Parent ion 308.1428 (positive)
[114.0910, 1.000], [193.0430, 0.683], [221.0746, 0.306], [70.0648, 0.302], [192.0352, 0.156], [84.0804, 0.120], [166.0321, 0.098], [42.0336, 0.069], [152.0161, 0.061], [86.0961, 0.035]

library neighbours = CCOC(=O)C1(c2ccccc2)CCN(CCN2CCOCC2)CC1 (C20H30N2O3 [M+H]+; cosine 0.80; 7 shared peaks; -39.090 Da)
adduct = [M+H]+
formula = C15H21N3O2S
neutral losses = C4H9NO (morpholine) to 221.0746
groups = tertiary amine; benzene ring; morpholine; thiazole
smiles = CCOc1ccc2nc(NCCN3CCOCC3)sc2c1
instrument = Orbitrap ID-X
collision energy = NCE 60
